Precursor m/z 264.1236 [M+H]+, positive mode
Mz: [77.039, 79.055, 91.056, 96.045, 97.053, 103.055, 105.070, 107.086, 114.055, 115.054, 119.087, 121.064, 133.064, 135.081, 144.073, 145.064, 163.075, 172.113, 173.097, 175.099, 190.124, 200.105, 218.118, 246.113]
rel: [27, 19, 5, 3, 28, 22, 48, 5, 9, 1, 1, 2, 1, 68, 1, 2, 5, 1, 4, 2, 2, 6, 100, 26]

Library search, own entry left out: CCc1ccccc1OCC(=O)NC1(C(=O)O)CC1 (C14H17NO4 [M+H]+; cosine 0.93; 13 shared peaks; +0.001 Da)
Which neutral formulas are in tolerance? C14H17NO4 (+2.1 ppm), C15H13N5 (-2.9 ppm), C8H18N5O3P (+6.1 ppm), C12H14FN5O (-7.3 ppm); 15 CHNOPSFCl formulas within 10 ppm
From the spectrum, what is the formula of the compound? C14H17NO4
Top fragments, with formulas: 218.118 C13H16NO2+, 135.081 C9H11O+, 105.070 C8H9+, 97.053 C5H7NO+, 77.039 C6H5+
Which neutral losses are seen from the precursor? CH2O2 (formic acid (or H2O + CO)) to 218.118
Compute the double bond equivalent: 7
Annotated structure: C(=O)(O)C1(NC(=O)COc2cc(C)ccc2C)CC1
Which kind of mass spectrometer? Bruker timsTOF Pro 2
CE: 20/40/60 eV combined
Collision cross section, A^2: 161.3
